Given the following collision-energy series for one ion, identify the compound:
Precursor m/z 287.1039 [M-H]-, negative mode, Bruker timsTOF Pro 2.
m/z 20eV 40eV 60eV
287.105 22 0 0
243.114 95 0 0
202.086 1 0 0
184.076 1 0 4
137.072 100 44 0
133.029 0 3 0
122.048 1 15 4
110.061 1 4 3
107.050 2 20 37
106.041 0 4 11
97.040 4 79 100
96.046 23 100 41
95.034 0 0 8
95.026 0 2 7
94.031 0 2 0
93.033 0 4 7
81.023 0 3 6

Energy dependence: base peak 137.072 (C7H9N2O-) at low CE -> 97.040 (C4H5N2O-) at high CE.
What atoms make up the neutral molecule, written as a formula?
C15H16N2O4
Structure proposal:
C1(C)CN(Cc2nc(C(=O)O)co2)Cc2ccccc2O1
